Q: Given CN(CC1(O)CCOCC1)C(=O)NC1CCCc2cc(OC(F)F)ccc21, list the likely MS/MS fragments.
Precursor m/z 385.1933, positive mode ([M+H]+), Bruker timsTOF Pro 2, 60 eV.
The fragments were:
mass: [79.0547,82.0656,91.0546,97.0654,98.0970,107.0499,109.0454,110.0970,119.0861,127.0550,128.0630,128.1078,129.0708,132.0577,134.0534,147.0814,149.0774,157.0470,157.0673,197.0781]
ab: [4,3,5,23,6,8,10,8,7,6,16,10,40,5,3,100,15,6,9,63]
ann: ["C6H7+","C5H8N+","C7H7+","C6H9O+","C6H12N+",null,null,"C7H12N+",null,null,null,"C7H14NO+",null,null,null,null,null,"C8H7F2O+",null,"C11H11F2O+"]
